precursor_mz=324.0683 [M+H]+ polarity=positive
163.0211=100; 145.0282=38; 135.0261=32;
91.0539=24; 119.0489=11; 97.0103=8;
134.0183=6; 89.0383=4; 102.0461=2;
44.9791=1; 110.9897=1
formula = C18H13NO3S
precursor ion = C18H14NO3S+
smiles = O=C(NCc1cc(-c2ccco2)cs1)c1cc2ccccc2o1
instrument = Orbitrap ID-X
collision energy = NCE 60%
